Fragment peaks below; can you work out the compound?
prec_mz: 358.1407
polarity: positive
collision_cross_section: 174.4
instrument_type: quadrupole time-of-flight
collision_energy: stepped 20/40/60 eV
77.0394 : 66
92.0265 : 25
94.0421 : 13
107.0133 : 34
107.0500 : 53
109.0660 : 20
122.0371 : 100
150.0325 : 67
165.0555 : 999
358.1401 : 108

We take [M+H]+, so the intact neutral weighs 358.1407 - 1.0073 = 357.1334 Da.
Q: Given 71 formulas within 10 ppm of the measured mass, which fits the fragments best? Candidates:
C15H20FN3O6 -0.5 ppm, 100%
C11H19N9O3S +0.7 ppm, 100%
C18H19N3O5 +2.7 ppm, 100%
Candidate C18H19N3O5 preferred (+2.7 ppm, RDBE 11); candidates such as C15H20FN3O6 achieve the same coverage only with more heteroatom kinds.
Going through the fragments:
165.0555 C9H9O3+, loss of C9H11N3O2
107.0500 C7H7O+, loss of C11H13N3O4
77.0394 C6H5+, loss of C12H15N3O5; phenyl
Q: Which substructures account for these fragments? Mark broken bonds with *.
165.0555 *C(=O)c1cc(OC)ccc1OC
Which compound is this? 5-[2-(2,5-dimethoxybenzoyl)-2-azabicyclo[2.1.1]hexan-5-yl]-1,3-oxazole-4-carboxamide, C18H19N3O5, SMILES COc1ccc(OC)c(C(=O)N2CC3CC2C3c2ocnc2C(N)=O)c1.
